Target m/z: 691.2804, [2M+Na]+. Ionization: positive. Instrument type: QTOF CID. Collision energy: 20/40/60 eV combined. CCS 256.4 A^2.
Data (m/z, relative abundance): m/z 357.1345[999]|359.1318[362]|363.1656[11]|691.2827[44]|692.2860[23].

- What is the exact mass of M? 334.1448
- What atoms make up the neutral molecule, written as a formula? C18H23ClN2O2
